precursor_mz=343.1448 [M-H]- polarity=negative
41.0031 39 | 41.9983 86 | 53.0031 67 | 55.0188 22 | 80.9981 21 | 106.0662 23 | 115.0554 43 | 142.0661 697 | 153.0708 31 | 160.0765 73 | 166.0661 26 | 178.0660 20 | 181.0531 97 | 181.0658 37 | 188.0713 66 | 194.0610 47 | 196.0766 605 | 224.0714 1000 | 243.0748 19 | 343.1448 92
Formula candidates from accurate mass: C22H20N2O2 (-1.2 ppm), C17H21ClN6 (+1.3 ppm), C15H25F4O2P (-2.2 ppm); 32 CHNOPSFCl formulas within 5 ppm
What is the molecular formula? C22H20N2O2
Determine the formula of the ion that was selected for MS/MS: C22H19N2O2-
Give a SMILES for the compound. Cc1ccccc1N1CC(C(=O)Nc2ccc3ccccc3c2)CC1=O
MS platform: Orbitrap ID-X, MSn scans merged into one pseudo-MS2
CE: stepped or merged NCE 20/30/40/60
